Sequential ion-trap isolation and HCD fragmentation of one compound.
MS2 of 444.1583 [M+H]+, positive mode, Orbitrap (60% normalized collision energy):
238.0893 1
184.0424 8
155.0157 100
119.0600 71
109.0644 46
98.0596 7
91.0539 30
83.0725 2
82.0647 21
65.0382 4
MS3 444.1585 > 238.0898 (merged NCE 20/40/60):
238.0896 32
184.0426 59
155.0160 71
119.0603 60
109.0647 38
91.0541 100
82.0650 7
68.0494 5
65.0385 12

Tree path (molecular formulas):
C22H26N3O5S+ -(C10H10N2O3)-> C12H16NO2S+
Q: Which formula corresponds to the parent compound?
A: C22H25N3O5S
Q: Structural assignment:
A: COc1cccc(-c2noc(C3CCN(S(=O)(=O)c4ccc(C)cc4)CC3)n2)c1OC
